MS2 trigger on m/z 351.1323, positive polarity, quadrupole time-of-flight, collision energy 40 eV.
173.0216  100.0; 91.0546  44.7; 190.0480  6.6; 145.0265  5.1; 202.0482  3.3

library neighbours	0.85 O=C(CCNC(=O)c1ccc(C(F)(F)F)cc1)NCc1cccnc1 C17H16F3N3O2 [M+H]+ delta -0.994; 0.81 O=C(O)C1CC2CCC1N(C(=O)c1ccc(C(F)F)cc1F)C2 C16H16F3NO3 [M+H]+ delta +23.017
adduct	[M+H]+
formula	C18H17F3N2O2
fragments	202.0482 C9H7F3NO+; 190.0480 C8H7F3NO+; 173.0216 C8H4F3O+; 145.0265 C7H4F3+; 91.0546 C7H7+
smiles	O=C(CCNC(=O)c1cccc(C(F)(F)F)c1)NCc1ccccc1
